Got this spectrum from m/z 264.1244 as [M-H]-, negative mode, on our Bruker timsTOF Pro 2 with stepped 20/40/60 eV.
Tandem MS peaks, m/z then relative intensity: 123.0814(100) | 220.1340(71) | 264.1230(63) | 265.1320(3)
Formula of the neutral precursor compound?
C14H19NO4
Structural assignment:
CCc1cc(C(=O)N2CCC(C(=O)O)C2)oc1CC
